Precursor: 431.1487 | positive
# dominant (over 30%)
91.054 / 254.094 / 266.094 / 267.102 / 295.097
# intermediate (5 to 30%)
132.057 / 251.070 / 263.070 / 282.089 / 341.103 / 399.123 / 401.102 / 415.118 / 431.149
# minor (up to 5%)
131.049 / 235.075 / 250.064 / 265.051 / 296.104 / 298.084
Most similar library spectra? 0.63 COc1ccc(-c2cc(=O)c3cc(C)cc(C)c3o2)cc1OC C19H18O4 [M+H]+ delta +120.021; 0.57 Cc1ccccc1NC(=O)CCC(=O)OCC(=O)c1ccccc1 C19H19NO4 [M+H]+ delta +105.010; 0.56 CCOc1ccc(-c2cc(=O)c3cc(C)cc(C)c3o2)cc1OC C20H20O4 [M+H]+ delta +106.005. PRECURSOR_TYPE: [M+H]+. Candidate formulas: C26H22O6 (-0.5 ppm), C18H24ClFN4O5 (-1.2 ppm), C11H24ClFN10O3S (-2.8 ppm); 110 CHNOPSFCl formulas within 5 ppm. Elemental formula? C26H22O6. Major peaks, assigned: 401.102 C24H17O6+, 295.097 C18H15O4+, 282.089 C17H14O4+, 267.102 C17H15O3+, 266.094 C17H14O3+, 254.094 C16H14O3+, 132.057 C9H8O+, 91.054 C7H7+. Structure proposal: COc1ccccc1-c1c(C)oc2cc(OCC(=O)OCc3ccccc3)ccc2c1=O. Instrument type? Orbitrap ID-X. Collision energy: NCE 60.
